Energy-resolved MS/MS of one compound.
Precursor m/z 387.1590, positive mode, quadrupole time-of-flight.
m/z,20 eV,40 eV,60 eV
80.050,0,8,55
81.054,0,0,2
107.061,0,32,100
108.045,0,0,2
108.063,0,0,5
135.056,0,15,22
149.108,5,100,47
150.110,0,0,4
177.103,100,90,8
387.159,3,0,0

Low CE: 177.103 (C10H13N2O+) most intense. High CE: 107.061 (C6H7N2+) most intense.
Precursor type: [M+H]+
Annotated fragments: 177.103 C10H13N2O+, 149.108 C9H13N2+, 135.056 C7H7N2O+, 107.061 C6H7N2+
Assigned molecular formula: C20H23ClN4O2
Tentative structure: C1CC(NC(=O)c2cnn(CCC)c2C2CC2)C(=O)N1c1ccc(Cl)cc1
Give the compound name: N-[1-(4-chlorophenyl)-2-oxopyrrolidin-3-yl]-5-cyclopropyl-1-propyl-1H-pyrazole-4-carboxamide
